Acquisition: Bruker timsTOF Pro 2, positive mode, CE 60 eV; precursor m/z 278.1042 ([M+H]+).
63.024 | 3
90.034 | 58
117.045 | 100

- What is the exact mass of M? 277.0964
- Molecular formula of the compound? C15H11N5O
- Predicted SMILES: O=C(Nc1nc2ccccc2[nH]1)c1cc2cccn2cn1
- Structure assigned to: N-(1H-1,3-benzodiazol-2-yl)pyrrolo[1,2-c]pyrimidine-3-carboxamide
